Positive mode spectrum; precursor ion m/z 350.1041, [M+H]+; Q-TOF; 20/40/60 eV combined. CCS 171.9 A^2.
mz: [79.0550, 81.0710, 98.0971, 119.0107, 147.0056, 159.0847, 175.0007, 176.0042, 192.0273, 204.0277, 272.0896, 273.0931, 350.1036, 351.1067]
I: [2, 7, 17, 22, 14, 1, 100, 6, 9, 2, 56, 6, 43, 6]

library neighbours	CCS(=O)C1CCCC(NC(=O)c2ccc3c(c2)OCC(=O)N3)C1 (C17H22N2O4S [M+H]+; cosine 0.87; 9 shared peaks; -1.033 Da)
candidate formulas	C12H20ClN5O3S (-2.0 ppm), C10H24NO8PS (+2.3 ppm), C15H18F3NO3S (+2.5 ppm), C9H19Cl2F2N7O (-8.0 ppm); 90 CHNOPSFCl formulas within 10 ppm
formula	C15H18F3NO3S
fragments	272.0896 C13H13F3NO2+; 175.0007 C7H2F3O2+; 147.0056 C6H2F3O+; 119.0107 C5H2F3+; 98.0971 C6H12N+
rdbe	6
smiles	CCS(=O)C1CCCCC1NC(=O)c1cc(F)c(F)c(O)c1F
